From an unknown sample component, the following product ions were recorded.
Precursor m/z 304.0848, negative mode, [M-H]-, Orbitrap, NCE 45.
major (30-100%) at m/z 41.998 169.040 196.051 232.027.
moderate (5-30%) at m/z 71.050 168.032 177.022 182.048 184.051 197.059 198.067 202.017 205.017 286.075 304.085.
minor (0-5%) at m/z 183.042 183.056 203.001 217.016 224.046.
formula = C15H16ClN3O2
groups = amide; alcohol; benzene ring; pyrazole; aryl chloride
smiles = N1(C(=O)c2cn[nH]c2-c2ccccc2Cl)CC(O)(CC)C1
